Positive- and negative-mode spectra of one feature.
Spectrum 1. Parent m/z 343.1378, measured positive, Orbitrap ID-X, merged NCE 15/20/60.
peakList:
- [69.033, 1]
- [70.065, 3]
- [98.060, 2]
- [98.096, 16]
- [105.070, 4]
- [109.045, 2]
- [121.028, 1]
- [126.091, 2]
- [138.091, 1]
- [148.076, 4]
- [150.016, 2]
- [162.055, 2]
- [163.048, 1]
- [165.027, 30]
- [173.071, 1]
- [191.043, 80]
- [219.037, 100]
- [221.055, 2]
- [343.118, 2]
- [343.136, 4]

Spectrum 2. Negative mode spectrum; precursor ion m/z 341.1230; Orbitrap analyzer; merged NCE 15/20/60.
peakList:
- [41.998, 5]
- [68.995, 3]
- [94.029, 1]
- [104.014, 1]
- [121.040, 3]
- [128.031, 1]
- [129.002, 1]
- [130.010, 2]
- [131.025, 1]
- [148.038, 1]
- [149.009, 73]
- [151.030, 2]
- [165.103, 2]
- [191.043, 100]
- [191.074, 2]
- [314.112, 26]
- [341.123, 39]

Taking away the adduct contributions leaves 342.1305 from 343.1378 as [M+H]+; 342.1303 from 341.1230 as [M-H]-.
Composition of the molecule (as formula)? C15H17F3N4O2
Annotated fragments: from the [M-H]- precursor, 314.112 C14H15F3N3O2-; 191.043 C7H6F3N2O-; 41.998 CNO-
Which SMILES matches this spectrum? O=c1ccc(C(F)(F)F)nn1C(C)C(=O)NC1(C#N)CCCCC1
